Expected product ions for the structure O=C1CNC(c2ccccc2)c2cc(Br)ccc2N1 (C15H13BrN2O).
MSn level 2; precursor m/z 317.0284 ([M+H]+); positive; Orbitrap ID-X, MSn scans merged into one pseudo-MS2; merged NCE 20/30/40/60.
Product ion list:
strong (>30%): 180.0807 [C13H10N+] 260.0067 [C13H11BrN+] 91.0540 [C7H7+] 181.0885 [C13H11N+] 65.0385
medium (5-30%): 317.0275 [C15H14BrN2O+] 152.0619 209.9548 [C8H5BrNO+]
